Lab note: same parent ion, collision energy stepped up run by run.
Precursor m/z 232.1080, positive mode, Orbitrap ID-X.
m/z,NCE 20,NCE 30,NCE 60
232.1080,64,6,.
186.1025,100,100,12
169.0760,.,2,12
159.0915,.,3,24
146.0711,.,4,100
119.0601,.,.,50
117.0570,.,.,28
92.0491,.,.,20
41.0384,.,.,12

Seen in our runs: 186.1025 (C11H12N3+) tops the low-energy scan, 146.0711 (C8H8N3+) tops the high-energy scan.
ADDUCT	[M+H]+
FORMULA	C12H13N3O2
SMILES	Cc1cnc2c(c1)c(C1CC1)nn2CC(=O)O
